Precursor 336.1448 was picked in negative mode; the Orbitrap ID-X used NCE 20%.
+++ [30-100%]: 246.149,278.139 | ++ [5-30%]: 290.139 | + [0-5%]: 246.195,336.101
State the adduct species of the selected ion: [M+HCOO]-. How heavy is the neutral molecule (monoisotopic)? 291.1471. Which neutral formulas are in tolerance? C14H23F2NOS (-0.8 ppm), C16H21NO4 (-1.6 ppm), C17H22FNS (+3.1 ppm), C9H21N7O2S (-3.9 ppm), C7H20F3N7S (+4.5 ppm); 9 CHNOPSFCl formulas within 5 ppm. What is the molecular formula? C16H21NO4. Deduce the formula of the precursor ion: C17H22NO6-. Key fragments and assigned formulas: 290.139 C16H20NO4-; 278.139 C15H20NO4-; 246.149 C15H20NO2-. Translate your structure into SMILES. COC1CCCCC1NC(=O)c1cccc(CC(=O)O)c1.
